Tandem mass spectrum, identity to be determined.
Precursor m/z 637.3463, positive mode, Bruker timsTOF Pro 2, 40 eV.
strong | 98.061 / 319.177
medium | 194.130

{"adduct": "[2M+H]+", "formula": "C16H22N4O3", "smiles": "o1nc(C2CCN(C(=O)C3CCC(=O)N3C)CC2)nc1C1CC1", "name": "5-[4-(5-cyclopropyl-1,2,4-oxadiazol-3-yl)piperidine-1-carbonyl]-1-methylpyrrolidin-2-one"}
